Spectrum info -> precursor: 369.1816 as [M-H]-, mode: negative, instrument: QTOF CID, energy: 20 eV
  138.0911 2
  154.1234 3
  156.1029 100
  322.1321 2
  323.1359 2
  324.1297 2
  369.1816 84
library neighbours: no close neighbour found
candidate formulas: C21H26N2O4 (-1.0 ppm), C19H25F3N2O2 (+5.6 ppm), C17H22N8O2 (+6.2 ppm), C16H32F2N2OS2 (-9.6 ppm); 62 CHNOPSFCl formulas within 10 ppm
formula: C21H26N2O4
smiles: O=C(O)CCC1CCCCN1C(=O)CCCc1ncc(-c2ccccc2)o1
name: 3-{1-[4-(5-phenyl-1,3-oxazol-2-yl)butanoyl]piperidin-2-yl}propanoic acid
